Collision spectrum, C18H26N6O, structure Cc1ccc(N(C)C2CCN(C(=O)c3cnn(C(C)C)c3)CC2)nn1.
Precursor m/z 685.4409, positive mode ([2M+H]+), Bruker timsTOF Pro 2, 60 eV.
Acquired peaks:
strong (>30%): 137.071 [C7H9N2O+] 343.223 [C18H27N6O+]
medium (5-30%): 95.025 [C4H3N2O+] 124.087 [C6H10N3+] 220.145 [C12H18N3O+] 233.140 [C12H17N4O+]
